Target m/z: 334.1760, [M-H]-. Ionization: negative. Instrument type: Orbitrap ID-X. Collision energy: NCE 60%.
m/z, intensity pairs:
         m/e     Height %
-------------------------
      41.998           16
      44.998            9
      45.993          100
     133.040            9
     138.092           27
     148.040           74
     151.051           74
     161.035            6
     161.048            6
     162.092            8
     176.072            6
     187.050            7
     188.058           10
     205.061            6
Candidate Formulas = C11H26N7O3P (-0.6 ppm), C17H25N3O4 (-3.7 ppm), C20H27ClFN (+5.0 ppm); 13 CHNOPSFCl formulas within 5 ppm
Formula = C17H25N3O4
Smiles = Cc1c(NC(=O)C(C)N2CCCC(C(C)O)C2)cccc1[N+](=O)[O-]
